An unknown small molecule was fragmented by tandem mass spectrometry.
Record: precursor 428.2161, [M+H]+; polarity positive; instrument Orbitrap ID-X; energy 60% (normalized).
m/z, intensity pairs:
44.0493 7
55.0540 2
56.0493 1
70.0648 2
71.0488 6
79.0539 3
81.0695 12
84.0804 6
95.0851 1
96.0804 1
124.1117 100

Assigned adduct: [M+H]+. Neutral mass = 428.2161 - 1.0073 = 427.2088 Da.
Of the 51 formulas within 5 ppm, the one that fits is C21H28F3N3O3 (+1.3 ppm, RDBE 8).
Here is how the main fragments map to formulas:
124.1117 C8H14N+, loss of C13H15F3N2O3
84.0804 C5H10N+, loss of C16H19F3N2O3; tetrahydropyridinium (piperidine type)
81.0695 C6H9+, loss of C15H20F3N3O3
71.0488 C4H7O+, loss of C17H22F3N3O2
44.0493 C2H6N+, loss of C19H23F3N2O3
Which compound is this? 1'-(oxolane-2-carbonyl)-4-{[5-(trifluoromethyl)pyridin-2-yl]oxy}-1,4'-bipiperidine, C21H28F3N3O3, SMILES O=C(C1CCCO1)N1CCC(N2CCC(Oc3ccc(C(F)(F)F)cn3)CC2)CC1.
